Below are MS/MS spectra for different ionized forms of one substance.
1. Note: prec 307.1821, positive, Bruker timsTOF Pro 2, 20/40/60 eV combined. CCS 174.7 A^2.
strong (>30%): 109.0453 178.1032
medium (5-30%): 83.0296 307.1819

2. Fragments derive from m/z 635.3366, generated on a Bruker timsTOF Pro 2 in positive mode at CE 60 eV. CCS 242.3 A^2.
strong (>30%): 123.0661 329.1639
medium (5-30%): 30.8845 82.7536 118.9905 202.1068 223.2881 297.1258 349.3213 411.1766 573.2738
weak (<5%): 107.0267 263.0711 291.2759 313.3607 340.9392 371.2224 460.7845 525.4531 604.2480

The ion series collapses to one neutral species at 306.1748 from 307.1821 as [M+H]+; 306.1737 from 635.3366 as [2M+Na]+.
FORMULA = C17H23FN2O2
FRAGMENTS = from the [M+H]+ precursor, 178.1032 C11H13FN+; 109.0453 C7H6F+
SMILES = O=C(NCC1CCCO1)C1CCCN1Cc1ccc(F)cc1
